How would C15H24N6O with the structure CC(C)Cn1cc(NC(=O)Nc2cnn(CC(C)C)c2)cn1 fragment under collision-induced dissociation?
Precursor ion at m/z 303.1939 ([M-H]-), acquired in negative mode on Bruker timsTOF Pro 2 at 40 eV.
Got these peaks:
major: 81.0329, 107.0124 [C4HN3O-], 108.0207 [C4H2N3O-], 137.0701 [C7H9N2O-]. moderate: 138.1054 [C7H12N3-].
